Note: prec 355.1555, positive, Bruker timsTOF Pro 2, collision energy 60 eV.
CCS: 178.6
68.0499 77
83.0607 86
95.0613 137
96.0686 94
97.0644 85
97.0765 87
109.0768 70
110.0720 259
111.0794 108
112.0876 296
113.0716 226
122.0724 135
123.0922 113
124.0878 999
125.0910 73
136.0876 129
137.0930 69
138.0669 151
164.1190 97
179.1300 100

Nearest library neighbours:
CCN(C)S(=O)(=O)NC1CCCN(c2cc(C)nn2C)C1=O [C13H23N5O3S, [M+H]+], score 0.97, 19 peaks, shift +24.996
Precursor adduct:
[M+H]+
Exact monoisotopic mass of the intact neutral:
354.1474
So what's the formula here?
C14H22N6O3S
Substructure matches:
lactam; nitrile; sulfonamide; pyrazole
Enter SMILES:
c1(N2CCCC(NS(=O)(=O)N(C)CCC#N)C2=O)cc(C)nn1C
Compound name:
3-{[(2-cyanoethyl)(methyl)sulfamoyl]amino}-1-(1,3-dimethyl-1H-pyrazol-5-yl)piperidin-2-one
